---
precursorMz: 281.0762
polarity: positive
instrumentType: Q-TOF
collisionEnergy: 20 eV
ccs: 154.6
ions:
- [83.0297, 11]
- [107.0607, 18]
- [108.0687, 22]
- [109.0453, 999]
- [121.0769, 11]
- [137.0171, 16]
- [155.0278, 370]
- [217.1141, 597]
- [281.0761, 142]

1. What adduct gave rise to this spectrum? [M+H]+
2. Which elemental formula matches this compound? C13H13FN2O2S
3. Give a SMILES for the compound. c1ccc(CS(=O)(=O)Nc2ncccc2C)cc1F
